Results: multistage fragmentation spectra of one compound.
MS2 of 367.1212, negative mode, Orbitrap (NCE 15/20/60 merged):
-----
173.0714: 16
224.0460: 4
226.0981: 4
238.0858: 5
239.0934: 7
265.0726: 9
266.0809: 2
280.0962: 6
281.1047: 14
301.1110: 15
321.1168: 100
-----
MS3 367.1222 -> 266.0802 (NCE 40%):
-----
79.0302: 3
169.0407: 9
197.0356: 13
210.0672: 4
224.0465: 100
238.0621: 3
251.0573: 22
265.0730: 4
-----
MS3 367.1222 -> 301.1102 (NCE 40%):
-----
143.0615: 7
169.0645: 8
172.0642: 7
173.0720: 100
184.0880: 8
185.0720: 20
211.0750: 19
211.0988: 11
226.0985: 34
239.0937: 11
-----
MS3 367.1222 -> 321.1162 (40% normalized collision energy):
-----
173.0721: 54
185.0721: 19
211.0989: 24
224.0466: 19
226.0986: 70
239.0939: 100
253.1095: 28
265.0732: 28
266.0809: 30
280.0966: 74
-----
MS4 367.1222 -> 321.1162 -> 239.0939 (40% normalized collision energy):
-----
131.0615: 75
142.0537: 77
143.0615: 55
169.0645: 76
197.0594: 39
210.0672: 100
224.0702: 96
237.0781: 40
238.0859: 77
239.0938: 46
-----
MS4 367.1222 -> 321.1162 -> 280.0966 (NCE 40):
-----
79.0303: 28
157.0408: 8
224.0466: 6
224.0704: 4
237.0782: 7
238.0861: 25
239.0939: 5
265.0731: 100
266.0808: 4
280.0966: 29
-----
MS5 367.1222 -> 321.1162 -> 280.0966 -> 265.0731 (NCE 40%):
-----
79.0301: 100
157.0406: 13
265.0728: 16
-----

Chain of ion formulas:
C16H17F2N4O4- -(C2H7F2O2)-> C14H10N4O2-
C16H17F2N4O4- -(CH3FO2)-> C15H14FN4O2-
C16H17F2N4O4- -(CH2O2)-> C15H15F2N4O2- -(C2H4F2O)-> C13H11N4O-
C16H17F2N4O4- -(CH2O2)-> C15H15F2N4O2- -(F2H3)-> C15H12N4O2- -(CH3)-> C14H9N4O2-
Adduct: [M+HCOO]-. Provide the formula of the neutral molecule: C15H16F2N4O2. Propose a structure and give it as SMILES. CC(=O)Nc1cc(C(=O)Nc2cnn(C)c2C(F)F)ccc1C.
